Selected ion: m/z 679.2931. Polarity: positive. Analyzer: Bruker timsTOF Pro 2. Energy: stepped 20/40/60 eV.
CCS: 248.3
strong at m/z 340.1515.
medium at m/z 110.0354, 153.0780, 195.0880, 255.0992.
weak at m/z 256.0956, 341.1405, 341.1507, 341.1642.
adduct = [2M+H]+
formula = C16H17N7O2
name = 4-(1-methyl-1H-1,2,4-triazole-3-carbonyl)-3-(1-phenyl-1H-1,2,4-triazol-5-yl)morpholine
smiles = Cn1cnc(C(=O)N2CCOCC2c2ncnn2-c2ccccc2)n1
